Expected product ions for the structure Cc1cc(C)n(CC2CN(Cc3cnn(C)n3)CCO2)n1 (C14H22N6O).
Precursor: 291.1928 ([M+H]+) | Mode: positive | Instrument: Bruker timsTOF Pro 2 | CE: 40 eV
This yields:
             n    Product m/z            int
--------------------------------------------
             1       153.1032            100
             2        96.0561             78
             3       135.0926             35
             4       109.0769             11
             5       195.1252              8
             6       291.1936              8
             7       139.0989              6
             8        97.0767              3
             9        99.0684              2
